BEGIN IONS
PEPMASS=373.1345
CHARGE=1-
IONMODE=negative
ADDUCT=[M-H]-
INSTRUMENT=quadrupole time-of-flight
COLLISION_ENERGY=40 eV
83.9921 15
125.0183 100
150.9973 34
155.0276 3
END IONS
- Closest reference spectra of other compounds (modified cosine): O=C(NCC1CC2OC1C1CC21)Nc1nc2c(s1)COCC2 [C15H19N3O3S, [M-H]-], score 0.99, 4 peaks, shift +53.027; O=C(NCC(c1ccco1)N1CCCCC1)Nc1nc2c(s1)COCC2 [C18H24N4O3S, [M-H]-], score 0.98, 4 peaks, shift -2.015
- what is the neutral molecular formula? C18H22N4O3S
- PRECURSOR_FORMULA: C18H21N4O3S-
- Fragmentation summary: 155.0276 C6H7N2OS-; 150.9973 C6H3N2OS-; 125.0183 C5H5N2S-; 83.9921 C3H2NS-
- What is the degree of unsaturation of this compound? 10
- Best-matching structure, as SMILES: CN(C)C(=O)c1cccc(CCNC(=O)Nc2nc3c(s2)COCC3)c1
